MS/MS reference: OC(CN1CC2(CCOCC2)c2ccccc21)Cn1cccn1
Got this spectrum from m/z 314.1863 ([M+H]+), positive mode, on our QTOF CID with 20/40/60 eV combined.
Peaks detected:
LESS ABUNDANT, 5–30 %: m/z 81.0452 [C4H5N2+], 130.0656 [C9H8N+], 144.0808 [C10H10N+], 246.1489 [C15H20NO2+], 296.1758 [C18H22N3O+]
ABUNDANT, > 30 %: m/z 125.0713 [C6H9N2O+], 202.1230 [C13H16NO+], 314.1865 [C18H24N3O2+]
